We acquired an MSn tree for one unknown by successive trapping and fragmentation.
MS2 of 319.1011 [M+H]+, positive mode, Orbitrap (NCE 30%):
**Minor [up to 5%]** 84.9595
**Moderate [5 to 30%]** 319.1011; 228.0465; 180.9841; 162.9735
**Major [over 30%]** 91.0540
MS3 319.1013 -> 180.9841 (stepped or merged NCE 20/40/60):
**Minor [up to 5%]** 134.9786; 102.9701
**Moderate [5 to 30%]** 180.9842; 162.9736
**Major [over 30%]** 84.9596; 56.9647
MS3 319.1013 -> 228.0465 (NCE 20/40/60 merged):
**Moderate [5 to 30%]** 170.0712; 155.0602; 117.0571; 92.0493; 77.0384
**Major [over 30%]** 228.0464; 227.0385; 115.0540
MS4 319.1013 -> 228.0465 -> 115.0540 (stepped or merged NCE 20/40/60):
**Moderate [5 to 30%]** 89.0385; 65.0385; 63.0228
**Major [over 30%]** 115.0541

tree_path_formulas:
C18H15N4S+ -(C7H7)-> C11H8N4S+
FORMULA: C18H14N4S
SMILES: n12nc(-c3ccccc3)ccc1nnc2SCc1ccccc1
